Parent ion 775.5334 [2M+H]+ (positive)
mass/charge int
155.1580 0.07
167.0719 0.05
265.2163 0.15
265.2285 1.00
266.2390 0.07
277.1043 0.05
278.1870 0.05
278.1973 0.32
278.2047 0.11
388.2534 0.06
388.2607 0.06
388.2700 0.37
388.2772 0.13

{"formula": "C21H33N5O2", "fragments": "388.2700 C21H34N5O2+; 278.1973 C14H24N5O+; 265.2285 C16H29N2O+", "smiles": "C1CN(C(=O)C2CCCCC2)CC1C1CCCN(C(=O)Cc2nc(C)n[nH]2)C1", "instrument": "Bruker timsTOF Pro 2", "collision_energy": "60 eV", "ccs": "279.6"}
